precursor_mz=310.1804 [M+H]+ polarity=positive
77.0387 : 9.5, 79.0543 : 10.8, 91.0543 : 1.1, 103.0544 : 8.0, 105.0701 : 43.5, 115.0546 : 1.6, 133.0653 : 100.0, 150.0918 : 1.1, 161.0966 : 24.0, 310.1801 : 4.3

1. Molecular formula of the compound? C20H23NO2
2. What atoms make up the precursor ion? C20H24NO2+
3. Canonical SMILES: CCOc1cccc(C2CC2NC(=O)c2ccc(C)c(C)c2)c1
4. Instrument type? Bruker timsTOF Pro 2
5. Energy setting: 20/40/60 eV combined
6. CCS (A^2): 182.1
